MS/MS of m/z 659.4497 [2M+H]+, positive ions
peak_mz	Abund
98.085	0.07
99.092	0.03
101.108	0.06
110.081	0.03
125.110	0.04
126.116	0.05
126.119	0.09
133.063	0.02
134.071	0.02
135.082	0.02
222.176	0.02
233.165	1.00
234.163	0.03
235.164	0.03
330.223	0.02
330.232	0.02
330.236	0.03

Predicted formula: C18H27N5O
Annotated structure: Cc1cccc(OCCN2CCN(Cc3nnc(C)n3C)CC2)c1
Compound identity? 1-[(4,5-dimethyl-4H-1,2,4-triazol-3-yl)methyl]-4-[2-(3-methylphenoxy)ethyl]piperazine
MS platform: Bruker timsTOF Pro 2
Energy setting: 60 eV
